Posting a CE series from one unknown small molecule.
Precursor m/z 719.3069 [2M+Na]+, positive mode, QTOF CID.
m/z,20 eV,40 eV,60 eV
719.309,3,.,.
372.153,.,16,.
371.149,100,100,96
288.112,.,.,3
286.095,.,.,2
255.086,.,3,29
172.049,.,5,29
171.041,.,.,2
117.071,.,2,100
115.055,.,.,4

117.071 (C9H9+) becomes the base peak at high energy, while 371.149 (C20H20N4NaO2+) holds that role at low energy.
Q: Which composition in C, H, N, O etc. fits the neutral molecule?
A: C20H20N4O2
Q: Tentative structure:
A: c1cc(-c2cc(C(=O)N(C3CC3)C3CCc4ccccc43)no2)nn1C
Q: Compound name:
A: N-cyclopropyl-N-(2,3-dihydro-1H-inden-1-yl)-5-(1-methyl-1H-pyrazol-3-yl)-1,2-oxazole-3-carboxamide
